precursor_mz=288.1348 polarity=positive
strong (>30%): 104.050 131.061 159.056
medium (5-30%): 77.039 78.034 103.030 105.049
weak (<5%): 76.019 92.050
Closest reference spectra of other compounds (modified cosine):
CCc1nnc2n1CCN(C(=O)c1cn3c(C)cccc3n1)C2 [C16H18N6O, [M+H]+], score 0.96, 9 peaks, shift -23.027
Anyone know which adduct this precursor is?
[M+H]+
Formula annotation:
C15H17N3O3
What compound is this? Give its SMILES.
Cc1cccc2nc(C(=O)N3CCCCC3C(=O)O)cn12
Instrument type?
Bruker timsTOF Pro 2
Energy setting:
60 eV
CCS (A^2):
166.6
